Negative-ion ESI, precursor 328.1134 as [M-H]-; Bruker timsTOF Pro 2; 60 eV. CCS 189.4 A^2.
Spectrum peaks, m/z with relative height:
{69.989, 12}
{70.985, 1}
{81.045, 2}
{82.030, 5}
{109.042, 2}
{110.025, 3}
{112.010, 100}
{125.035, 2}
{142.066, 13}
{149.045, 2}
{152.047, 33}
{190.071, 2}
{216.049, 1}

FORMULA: C17H19N3O2S
SMILES: Cc1cccc(Cc2sc(NC(=O)C3CCC(=O)N3)nc2C)c1
